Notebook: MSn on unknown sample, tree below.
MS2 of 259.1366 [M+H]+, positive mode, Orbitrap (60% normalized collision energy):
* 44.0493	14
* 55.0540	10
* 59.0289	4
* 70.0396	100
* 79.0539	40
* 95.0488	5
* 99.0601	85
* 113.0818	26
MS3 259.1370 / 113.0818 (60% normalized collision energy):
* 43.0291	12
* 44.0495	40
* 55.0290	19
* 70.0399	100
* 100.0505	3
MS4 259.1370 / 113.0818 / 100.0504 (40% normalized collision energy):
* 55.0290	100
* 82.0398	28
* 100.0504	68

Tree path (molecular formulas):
C11H17F2N4O+, minus C7H8F2O gives C4H9N4+
FORMULA: C11H16F2N4O
SMILES: CN(Cc1ncn[nH]1)C(=O)C1CCC(F)(F)CC1
